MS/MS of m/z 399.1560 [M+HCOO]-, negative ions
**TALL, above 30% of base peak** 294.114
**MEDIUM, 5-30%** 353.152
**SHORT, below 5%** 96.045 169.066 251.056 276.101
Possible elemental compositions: C20H22N2O4 (-0.5 ppm), C17H23FN2O5 (-3.7 ppm), C18H27O5P (-5.1 ppm), C16H18N8O2 (+7.1 ppm), C15H25ClF6 (+8.2 ppm); 67 CHNOPSFCl formulas within 10 ppm. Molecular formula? C20H22N2O4. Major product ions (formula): 353.152 C20H21N2O4-; 294.114 C18H16NO3-. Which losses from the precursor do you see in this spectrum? CH2O2 (formic acid from the adduct) to 353.152. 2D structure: NC(=O)CC1(O)CCCN(C(=O)c2ccc(Oc3ccccc3)cc2)C1. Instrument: Bruker timsTOF Pro 2. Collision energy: 20/40/60 eV combined. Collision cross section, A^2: 194.1.
